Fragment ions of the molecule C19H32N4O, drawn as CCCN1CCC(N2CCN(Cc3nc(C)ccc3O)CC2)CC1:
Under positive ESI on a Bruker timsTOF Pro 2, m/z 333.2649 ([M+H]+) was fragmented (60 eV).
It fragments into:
>30%	84.0815, 122.0606, 126.1283
5-30%	94.0659, 96.0815, 98.0970, 124.1128
<5%	72.0810
CCS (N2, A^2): 190.7
